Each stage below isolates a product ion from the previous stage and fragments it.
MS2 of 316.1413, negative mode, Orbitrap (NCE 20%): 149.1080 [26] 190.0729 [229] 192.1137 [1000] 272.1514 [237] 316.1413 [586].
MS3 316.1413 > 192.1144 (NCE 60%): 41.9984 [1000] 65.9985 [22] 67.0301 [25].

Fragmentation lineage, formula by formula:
C15H18N5O3- -(C5H4N2O2)-> C10H14N3O-
Q: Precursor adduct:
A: [M-H]-
Q: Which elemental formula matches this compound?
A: C15H19N5O3
Q: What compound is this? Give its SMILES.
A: c1nn(C2CCCCC2)cc1C(=O)Nc1ccn(CC(=O)O)n1
